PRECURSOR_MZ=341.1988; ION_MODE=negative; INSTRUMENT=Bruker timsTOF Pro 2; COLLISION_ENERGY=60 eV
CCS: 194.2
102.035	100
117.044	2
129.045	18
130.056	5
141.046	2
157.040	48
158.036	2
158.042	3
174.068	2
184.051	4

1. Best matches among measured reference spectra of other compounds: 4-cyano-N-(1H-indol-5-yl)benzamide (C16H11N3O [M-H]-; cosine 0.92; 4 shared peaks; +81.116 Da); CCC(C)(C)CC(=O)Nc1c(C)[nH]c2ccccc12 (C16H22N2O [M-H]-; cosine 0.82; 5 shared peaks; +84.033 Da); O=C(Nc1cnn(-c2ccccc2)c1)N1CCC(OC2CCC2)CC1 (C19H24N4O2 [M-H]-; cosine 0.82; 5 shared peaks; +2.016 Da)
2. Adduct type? [M-H]-
3. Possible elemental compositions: C19H26N4O2 (+1.5 ppm), C12H31FN6S2 (+7.3 ppm), C13H31ClN4O4 (+7.9 ppm); 34 CHNOPSFCl formulas within 10 ppm
4. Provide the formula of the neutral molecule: C19H26N4O2
5. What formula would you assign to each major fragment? 184.051 C10H6N3O-
6. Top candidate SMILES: CCCOC1CCCN(C(=O)Nc2cnn(-c3ccccc3)c2)CC1
